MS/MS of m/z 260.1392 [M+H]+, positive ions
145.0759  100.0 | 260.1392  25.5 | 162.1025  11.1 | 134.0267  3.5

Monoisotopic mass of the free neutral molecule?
259.1321
Which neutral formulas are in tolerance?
C14H17N3O2 (-0.6 ppm), C11H21ClF3N (+1.8 ppm), C9H18ClN7 (+2.7 ppm), C7H17N9S (-3.2 ppm); 7 CHNOPSFCl formulas within 5 ppm
Elemental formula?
C14H17N3O2
Formula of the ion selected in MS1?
C14H18N3O2+
Which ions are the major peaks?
162.1025 C9H12N3+, 145.0759 C9H9N2+
Double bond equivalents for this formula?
8
Functional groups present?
amide, pyridine, imidazole
Structure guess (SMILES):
Cc1cccc2nc(CNC(=O)C3CCOC3)cn12
Instrument:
Orbitrap ID-X
Which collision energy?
NCE 30%
